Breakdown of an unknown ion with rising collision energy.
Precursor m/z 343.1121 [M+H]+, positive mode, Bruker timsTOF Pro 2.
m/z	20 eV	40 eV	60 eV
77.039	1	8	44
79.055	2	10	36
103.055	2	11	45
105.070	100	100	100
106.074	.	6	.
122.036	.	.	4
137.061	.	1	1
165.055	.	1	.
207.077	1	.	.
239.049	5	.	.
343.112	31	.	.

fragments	105.070 C8H9+; 103.055 C8H7+; 79.055 C6H7+; 77.039 C6H5+
formula	C18H18N2O3S
smiles	COc1cc(OC)cc(-c2nnc(SCCc3ccccc3)o2)c1
